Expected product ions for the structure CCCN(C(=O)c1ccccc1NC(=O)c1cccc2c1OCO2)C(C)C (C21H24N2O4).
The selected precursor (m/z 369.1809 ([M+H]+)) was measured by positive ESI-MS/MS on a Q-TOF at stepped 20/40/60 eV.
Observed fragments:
65.0389 29 C5H5+
90.0340 49 C6H4N+
102.1279 145 C6H16N+
121.0283 33 C7H5O2+
146.0244 352 C8H4NO2+
149.0240 610 C8H5O3+
268.0608 999 C15H10NO4+
CCS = 187.7
